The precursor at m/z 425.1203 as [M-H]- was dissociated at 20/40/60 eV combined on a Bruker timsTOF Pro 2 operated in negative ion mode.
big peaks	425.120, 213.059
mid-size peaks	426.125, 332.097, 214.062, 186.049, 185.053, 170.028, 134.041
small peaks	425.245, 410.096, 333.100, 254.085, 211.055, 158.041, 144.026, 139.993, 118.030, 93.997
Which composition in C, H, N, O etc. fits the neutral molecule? C20H19FN6O2S. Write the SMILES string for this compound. CNS(=O)(=O)c1ccc(C(C)Nc2ccc3nnc(-c4ccc(F)cc4)n3n2)cc1.
